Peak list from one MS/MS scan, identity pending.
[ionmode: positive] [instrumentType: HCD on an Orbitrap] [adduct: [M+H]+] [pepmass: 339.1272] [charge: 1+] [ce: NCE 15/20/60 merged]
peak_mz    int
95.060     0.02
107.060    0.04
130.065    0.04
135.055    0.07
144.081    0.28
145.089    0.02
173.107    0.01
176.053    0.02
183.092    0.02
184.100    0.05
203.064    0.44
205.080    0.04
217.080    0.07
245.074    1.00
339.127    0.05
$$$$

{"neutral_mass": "338.1201", "fragments": "245.074 C13H13N2OS+; 217.080 C12H13N2S+; 203.064 C11H11N2S+; 135.055 C7H7N2O+; 107.060 C6H7N2+", "formula": "C18H18N4OS", "smiles": "Cc1nc(SCC(=O)Nc2ccccn2)n(-c2ccccc2)c1C"}
